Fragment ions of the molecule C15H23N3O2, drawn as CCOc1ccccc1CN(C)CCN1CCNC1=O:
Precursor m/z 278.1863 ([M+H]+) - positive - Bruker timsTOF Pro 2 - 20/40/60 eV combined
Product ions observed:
ABUNDANT (above 30% of base peak): 91.0549,135.0810,278.1871. LESS ABUNDANT (5-30%): 77.0393,79.0550,107.0497,107.0861,113.0715. LOW ABUNDANCE (below 5%): 105.0704,115.0547,117.0704,142.0981.
